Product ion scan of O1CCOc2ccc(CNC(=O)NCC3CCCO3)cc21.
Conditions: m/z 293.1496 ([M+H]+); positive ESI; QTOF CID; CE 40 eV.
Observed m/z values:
over 30% at m/z 149.0600 [C9H9O2+], 85.0650 [C5H9O+].
5 to 30% at m/z 102.0915 [C5H12NO+], 84.0812 [C5H10N+], 123.0443 [C7H7O2+], 121.0654 [C8H9O+], 67.0546 [C5H7+].
up to 5% at m/z 77.0393 [C6H5+], 105.0336 [C7H5O+], 93.0699 [C7H9+].
